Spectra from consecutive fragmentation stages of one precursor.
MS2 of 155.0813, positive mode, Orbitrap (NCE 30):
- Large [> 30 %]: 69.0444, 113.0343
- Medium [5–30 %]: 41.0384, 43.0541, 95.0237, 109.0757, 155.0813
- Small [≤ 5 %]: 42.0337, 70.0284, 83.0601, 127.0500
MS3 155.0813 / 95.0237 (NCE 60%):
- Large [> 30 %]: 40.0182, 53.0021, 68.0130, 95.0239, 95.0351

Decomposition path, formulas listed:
C7H11N2O2+, minus C3H8O gives C4H3N2O+
ADDUCT: [M+H]+
FORMULA: C7H10N2O2
SMILES: CCCn1cc(C(=O)O)cn1
